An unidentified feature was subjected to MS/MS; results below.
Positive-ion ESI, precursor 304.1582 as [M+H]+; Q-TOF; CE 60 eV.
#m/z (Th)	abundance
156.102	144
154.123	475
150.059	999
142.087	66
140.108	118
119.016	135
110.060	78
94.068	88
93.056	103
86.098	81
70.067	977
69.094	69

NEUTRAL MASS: 303.1504
FORMULA: C14H25NO4S
GROUPS: amide; sulfone
SMILES: CCC(OC1CCCC1)C(=O)N(C)C1CCS(=O)(=O)C1
